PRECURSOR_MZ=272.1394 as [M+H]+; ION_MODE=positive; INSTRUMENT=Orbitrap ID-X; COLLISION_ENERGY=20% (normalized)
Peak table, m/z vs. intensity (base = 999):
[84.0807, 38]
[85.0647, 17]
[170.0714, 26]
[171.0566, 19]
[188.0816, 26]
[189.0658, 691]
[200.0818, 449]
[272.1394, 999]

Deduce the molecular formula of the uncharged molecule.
C15H17N3O2
Suggested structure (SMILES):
CC1(CNC(=O)c2cnc(-c3ccccc3)[nH]2)COC1
